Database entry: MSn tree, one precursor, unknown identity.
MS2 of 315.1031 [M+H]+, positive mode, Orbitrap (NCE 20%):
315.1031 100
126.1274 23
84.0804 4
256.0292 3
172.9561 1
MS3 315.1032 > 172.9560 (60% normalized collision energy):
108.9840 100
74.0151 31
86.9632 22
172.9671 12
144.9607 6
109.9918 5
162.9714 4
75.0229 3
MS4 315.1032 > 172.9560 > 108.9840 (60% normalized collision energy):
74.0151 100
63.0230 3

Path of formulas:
C15H21Cl2N2O+ -(C8H18N2)-> C7H3Cl2O+ -(CHClO)-> C6H2Cl+
Question: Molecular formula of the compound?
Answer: C15H20Cl2N2O
Question: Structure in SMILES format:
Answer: CC(C)N1CCC(NC(=O)c2c(Cl)cccc2Cl)CC1
